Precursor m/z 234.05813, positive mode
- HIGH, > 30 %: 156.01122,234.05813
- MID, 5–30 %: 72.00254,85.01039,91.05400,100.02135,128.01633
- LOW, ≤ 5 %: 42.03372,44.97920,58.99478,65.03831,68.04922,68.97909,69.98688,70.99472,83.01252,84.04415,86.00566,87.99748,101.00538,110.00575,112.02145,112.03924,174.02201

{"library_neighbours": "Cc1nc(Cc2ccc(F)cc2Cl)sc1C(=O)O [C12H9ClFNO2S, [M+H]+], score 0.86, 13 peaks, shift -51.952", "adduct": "[M+H]+", "neutral_mass": "233.0510", "formula": "C12H11NO2S", "precursor_ion": "C12H12NO2S+", "diagnostic_ions": "91.05400 = benzyl/tropylium", "rdbe": "8", "groups": "carboxylic acid; benzene ring; thiazole", "smiles": "Cc1nc(Cc2ccccc2)sc1C(=O)O", "instrument": "Orbitrap ID-X", "collision_energy": "stepped or merged NCE 20/45/60"}
